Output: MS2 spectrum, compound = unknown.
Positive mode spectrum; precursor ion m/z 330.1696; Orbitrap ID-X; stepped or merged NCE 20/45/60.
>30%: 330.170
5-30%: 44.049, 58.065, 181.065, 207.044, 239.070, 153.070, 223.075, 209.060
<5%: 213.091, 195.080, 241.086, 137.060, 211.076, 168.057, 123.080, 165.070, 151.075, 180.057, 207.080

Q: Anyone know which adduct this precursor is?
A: [M+H]+
Q: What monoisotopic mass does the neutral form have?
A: 329.1627
Q: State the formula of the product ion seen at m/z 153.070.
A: C12H9+
Q: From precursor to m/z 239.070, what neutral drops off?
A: C4H13NO
Q: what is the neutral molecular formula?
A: C19H23NO4
Q: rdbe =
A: 9
Q: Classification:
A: Morphinans
Q: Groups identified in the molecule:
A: ketone, phenol, methoxy, tertiary amine, benzene ring, piperidine
Q: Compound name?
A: Sinomenine
Q: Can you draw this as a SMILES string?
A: COC1=CC2C3Cc4ccc(OC)c(O)c4C2(CCN3C)CC1=O
